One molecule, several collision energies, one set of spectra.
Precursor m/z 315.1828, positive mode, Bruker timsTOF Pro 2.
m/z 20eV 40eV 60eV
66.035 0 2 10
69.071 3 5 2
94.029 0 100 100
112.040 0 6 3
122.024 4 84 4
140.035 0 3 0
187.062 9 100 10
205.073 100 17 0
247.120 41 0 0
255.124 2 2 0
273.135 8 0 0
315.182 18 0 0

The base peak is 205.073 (C9H9N4O2+) when the collision energy is low and 94.029 (C5H4NO+) when it is high.
By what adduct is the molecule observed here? [M+H]+
So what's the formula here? C17H22N4O2
Deduced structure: CC(C)Oc1cccc(C(=O)Nc2cnn(C(C)C3CC3)c2)n1
